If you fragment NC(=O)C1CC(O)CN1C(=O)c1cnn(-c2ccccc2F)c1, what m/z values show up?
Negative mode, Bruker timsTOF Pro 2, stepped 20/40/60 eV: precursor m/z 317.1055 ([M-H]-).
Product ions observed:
(161.051,100) [C9H6FN2-] (141.046,36) (317.105,28) [C15H14FN4O3-] (141.043,27) (206.054,10)
CCS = 173.2
